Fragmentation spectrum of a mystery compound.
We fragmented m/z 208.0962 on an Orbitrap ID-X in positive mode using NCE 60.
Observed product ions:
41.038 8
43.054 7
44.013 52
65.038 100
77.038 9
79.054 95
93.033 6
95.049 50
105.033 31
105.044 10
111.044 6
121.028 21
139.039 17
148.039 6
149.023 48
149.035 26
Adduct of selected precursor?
[M+H]+
What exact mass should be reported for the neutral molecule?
207.0895
State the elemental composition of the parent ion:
C11H14NO3+
Key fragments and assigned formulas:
149.023 C8H5O3+; 105.033 C7H5O+; 95.049 C6H7O+; 79.054 C6H7+; 44.013 CH2NO+
Can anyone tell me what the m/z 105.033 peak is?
C7H5O+
Which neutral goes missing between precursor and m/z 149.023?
C3H9N
Which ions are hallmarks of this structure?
105.033 = benzoyl; 77.038 = phenyl
Which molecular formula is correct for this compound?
C11H13NO3
Note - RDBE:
6
Can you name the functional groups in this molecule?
carboxylic acid, amide, benzene ring
Canonical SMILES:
CC(C)NC(=O)c1ccc(C(=O)O)cc1
Identify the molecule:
N-Isopropylterephthalamic acid
